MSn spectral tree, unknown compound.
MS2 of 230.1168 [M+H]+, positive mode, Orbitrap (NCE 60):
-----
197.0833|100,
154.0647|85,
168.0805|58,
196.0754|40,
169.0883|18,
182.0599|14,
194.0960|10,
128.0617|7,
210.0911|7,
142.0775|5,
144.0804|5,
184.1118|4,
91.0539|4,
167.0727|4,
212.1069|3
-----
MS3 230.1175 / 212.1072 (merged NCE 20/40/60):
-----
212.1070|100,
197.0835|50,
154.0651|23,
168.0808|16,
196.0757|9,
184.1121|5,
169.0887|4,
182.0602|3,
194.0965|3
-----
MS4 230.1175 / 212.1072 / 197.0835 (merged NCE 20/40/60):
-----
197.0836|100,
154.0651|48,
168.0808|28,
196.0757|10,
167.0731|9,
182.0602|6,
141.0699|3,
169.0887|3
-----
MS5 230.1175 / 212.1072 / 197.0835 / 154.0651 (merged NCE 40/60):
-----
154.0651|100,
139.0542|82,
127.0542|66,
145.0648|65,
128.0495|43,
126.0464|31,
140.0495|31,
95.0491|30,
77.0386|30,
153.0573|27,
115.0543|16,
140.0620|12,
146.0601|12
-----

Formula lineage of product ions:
C14H16NO2+, minus H2O gives C14H14NO+, minus CH3 gives C13H11NO+, minus C2H3O gives C11H8N+
formula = C14H15NO2
smiles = c1c(C)ccc(-n2c(C)ccc2C)c1C(=O)O
name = 2-(2,5-dimethyl-1H-pyrrol-1-yl)-5-methylbenzoic acid
